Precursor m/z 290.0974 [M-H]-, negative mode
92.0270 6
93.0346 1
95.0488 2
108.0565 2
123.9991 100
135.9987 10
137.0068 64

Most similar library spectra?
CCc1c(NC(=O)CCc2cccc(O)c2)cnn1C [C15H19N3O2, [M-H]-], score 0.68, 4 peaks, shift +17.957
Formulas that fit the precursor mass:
C6H19ClFN7OS (+0.8 ppm), C9H20F3N3S2 (-1.4 ppm), C14H17N3O2S (+1.8 ppm), C8H20Cl2FN5O (+6.1 ppm), C6H13F4N7O2 (-6.9 ppm); 35 CHNOPSFCl formulas within 10 ppm
Assigned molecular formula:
C14H17N3O2S
Identify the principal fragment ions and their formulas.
137.0068 C7H5OS-, 92.0270 C4H2N3-
m/z 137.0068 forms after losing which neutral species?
C7H11N3O
Inferred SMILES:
COc1ccc(SCC(=O)Nc2cc(C)nn2C)cc1
Name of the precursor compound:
N-(1,3-dimethyl-1H-pyrazol-5-yl)-2-[(4-methoxyphenyl)sulfanyl]acetamide
Instrument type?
Bruker timsTOF Pro 2
Energy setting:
60 eV
CCS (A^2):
172.8
